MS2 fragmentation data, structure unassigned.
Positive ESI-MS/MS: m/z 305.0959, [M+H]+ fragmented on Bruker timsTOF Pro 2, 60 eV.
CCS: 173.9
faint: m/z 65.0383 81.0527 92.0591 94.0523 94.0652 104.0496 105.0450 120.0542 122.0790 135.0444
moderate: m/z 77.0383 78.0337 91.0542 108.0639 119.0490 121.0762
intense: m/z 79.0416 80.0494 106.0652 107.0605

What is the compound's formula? C15H16N2O3S. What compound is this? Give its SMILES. CC(NS(=O)(=O)c1ccc2c(c1)CCO2)c1cccnc1. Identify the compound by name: N-[1-(pyridin-3-yl)ethyl]-2,3-dihydro-1-benzofuran-5-sulfonamide.
